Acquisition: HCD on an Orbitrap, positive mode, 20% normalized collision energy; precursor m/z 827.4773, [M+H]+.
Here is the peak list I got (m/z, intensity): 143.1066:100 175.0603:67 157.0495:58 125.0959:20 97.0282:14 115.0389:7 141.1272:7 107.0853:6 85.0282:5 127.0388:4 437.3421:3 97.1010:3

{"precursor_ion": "C43H71O15+", "formula": "C43H70O15", "smiles": "CC(=O)OC1C(OC2CCC34CC35CCC3(C)C(C6(C)CCC(C(C)(C)O)O6)C(O)CC3(C)C5CC(OC3OC(CO)C(O)C(O)C3O)C4C2(C)C)OCC(O)C1O", "name": "Astragaloside II", "main_genus": "Astragalus"}
